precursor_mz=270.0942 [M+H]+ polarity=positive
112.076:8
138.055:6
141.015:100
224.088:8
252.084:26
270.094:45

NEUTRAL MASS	269.0863
CANDIDATE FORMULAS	C16H15NOS (-1.9 ppm), C13H13F2NO3 (+2.1 ppm), C11H15F4NS (+2.9 ppm), C8H14ClF2N5O (+5.3 ppm); 22 CHNOPSFCl formulas within 10 ppm
FORMULA	C13H13F2NO3
FRAGMENTS	252.084 C13H12F2NO2+, 224.088 C12H12F2NO+, 141.015 C7H3F2O+
NEUTRAL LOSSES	H2O (water) to 252.084, CH2O2 (formic acid (or H2O + CO)) to 224.088
NAME	1-(2,6-difluorobenzoyl)-2-methylpyrrolidine-3-carboxylic acid
SMILES	CC1C(C(=O)O)CCN1C(=O)c1c(F)cccc1F
INSTRUMENT	Bruker timsTOF Pro 2
COLLISION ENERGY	20 eV
CCS	152.3
